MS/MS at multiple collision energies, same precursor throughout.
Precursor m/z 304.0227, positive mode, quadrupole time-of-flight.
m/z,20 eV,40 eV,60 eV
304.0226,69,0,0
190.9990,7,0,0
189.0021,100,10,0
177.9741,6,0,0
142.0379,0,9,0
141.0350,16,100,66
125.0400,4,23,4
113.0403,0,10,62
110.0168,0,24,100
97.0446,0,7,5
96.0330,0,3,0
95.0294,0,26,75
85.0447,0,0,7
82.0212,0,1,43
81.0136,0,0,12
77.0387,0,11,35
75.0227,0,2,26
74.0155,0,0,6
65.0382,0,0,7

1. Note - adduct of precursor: [M+H]+
2. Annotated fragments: 189.0021 C7H6FO3S+, 125.0400 C7H6FO+, 113.0403 C6H6FO+, 95.0294 C6H4F+, 82.0212 C5H3F+, 81.0136 C5H2F+, 77.0387 C6H5+, 75.0227 C6H3+
3. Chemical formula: C10H10FN3O3S2
4. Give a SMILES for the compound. COc1ccc(S(=O)(=O)Nc2nnc(C)s2)c(F)c1
